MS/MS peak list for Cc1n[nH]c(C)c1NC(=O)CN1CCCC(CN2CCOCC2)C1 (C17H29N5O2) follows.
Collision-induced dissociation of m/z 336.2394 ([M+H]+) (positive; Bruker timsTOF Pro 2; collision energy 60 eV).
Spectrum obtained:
intense, above 30% of base peak: 124.088; 100.076 | moderate, 5-30%: 110.097; 109.076; 70.066 | faint, below 5%: 195.124; 112.089; 110.071; 95.072; 95.063; 82.065; 67.055
CCS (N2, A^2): 180.3
